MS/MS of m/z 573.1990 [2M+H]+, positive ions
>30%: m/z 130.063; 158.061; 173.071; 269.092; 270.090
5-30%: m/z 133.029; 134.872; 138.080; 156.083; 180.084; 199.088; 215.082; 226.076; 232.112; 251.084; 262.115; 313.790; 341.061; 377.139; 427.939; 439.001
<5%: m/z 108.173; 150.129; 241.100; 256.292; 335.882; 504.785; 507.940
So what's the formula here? C15H14N2O4. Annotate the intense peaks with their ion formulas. 269.092 C15H13N2O3+, 173.071 C10H9N2O+, 158.061 C10H8NO+. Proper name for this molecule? 2-{[(2-oxo-1,2-dihydroquinolin-4-yl)methyl]carbamoyl}cyclopropane-1-carboxylic acid. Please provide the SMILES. O=C(O)C1CC1C(=O)NCc1cc(=O)[nH]c2ccccc12. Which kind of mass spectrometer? Bruker timsTOF Pro 2. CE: 60 eV. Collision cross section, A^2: 274.3.
